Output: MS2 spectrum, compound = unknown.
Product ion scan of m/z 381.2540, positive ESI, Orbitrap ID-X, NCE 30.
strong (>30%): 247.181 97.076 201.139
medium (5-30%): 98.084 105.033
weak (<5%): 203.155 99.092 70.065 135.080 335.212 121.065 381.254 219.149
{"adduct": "[M+H]+", "formula": "C24H32N2O2", "smiles": "CCOC(CN1CCN(CC(C)C(=O)c2ccccc2)CC1)c1ccccc1", "name": "Eprazinone"}
